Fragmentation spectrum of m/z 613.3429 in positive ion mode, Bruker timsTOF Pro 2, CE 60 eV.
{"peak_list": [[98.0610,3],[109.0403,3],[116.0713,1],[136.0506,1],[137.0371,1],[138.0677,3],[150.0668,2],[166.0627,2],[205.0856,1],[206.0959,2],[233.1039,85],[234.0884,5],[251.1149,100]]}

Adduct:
[2M+H]+
Monoisotopic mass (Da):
306.1692
Which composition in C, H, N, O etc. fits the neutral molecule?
C15H22N4O3
Which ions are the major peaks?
251.1149 C11H15N4O3+; 234.0884 C11H12N3O3+; 233.1039 C11H13N4O2+
Molecular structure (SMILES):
COc1cc(C(=O)NCC2CC(=O)N(C(C)(C)C)C2)ncn1
Assigned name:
N-[(1-tert-butyl-5-oxopyrrolidin-3-yl)methyl]-6-methoxypyrimidine-4-carboxamide
